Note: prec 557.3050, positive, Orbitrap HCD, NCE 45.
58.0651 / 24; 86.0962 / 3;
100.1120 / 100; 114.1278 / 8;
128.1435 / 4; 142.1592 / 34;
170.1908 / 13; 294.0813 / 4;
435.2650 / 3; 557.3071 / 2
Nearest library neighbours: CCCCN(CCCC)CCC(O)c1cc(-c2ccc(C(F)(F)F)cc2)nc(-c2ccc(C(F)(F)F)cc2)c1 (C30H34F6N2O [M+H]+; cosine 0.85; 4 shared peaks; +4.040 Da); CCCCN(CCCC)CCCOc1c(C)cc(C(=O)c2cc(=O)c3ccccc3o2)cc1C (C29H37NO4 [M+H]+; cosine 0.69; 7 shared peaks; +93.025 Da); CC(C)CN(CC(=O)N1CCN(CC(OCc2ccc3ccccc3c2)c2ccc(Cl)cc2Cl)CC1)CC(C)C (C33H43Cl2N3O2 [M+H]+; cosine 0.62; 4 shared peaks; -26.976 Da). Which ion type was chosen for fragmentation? [M+H]+. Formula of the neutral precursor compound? C31H44N2O5S. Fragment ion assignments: 170.1908 C11H24N+; 142.1592 C9H20N+; 100.1120 C6H14N+. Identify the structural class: Organooxygen compounds / Carbonyl compounds. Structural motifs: ketone; tertiary amine; aniline nitrogen; sulfonamide; benzene ring; furan. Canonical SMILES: CCCCc1oc2ccc(NS(C)(=O)=O)cc2c1C(=O)c1ccc(OCCCN(CCCC)CCCC)cc1. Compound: Dronedarone.
